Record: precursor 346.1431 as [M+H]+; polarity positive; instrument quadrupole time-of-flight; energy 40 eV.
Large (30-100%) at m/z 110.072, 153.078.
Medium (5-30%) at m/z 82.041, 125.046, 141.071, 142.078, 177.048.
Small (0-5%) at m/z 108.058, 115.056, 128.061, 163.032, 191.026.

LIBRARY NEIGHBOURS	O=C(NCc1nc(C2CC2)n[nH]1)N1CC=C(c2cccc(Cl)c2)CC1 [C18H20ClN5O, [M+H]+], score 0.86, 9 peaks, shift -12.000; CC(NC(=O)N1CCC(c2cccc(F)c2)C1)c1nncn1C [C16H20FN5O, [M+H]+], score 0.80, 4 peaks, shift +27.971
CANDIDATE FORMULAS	C17H20ClN5O (+0.5 ppm), C15H16FN7O2 (+2.5 ppm), C11H24FN3O6S (-3.4 ppm), C14H26ClF2NO2S (+5.0 ppm), C14H30Cl2NO2P (-9.6 ppm); 66 CHNOPSFCl formulas within 10 ppm
FORMULA	C17H20ClN5O
GROUPS	urea; benzene ring; aryl chloride
SMILES	CCn1ncnc1CNC(=O)N1CC=C(c2cccc(Cl)c2)CC1
